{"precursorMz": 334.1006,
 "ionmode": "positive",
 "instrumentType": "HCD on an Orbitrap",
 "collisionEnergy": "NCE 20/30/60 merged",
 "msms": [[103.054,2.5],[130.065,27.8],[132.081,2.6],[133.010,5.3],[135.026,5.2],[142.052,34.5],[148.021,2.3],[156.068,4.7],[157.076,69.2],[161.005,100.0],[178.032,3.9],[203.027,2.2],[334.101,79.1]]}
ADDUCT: [M+H]+
NEUTRAL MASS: 333.0936
FRAGMENTS: 161.005 C9H5OS+; 157.076 C10H9N2+; 142.052 C9H6N2+
DIAGNOSTIC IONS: 130.065 = indolylmethyl (quinolinium)
FORMULA: C19H15N3OS
SMILES: Cc1[nH]c2ccccc2c1C=NNC(=O)c1csc2ccccc12
NAME: N'-[(2-methyl-1H-indol-3-yl)methylene]-1-benzothiophene-3-carbohydrazide
